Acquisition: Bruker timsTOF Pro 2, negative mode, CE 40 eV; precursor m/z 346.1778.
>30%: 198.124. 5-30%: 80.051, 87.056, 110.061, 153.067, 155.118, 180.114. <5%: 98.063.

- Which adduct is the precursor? [M-H]-
- Deduce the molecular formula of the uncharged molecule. C18H25N3O4
- Propose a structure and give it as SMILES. O=C(NCC(C(=O)O)c1ccccc1)C1CCN(C(=O)N(C)C)CC1
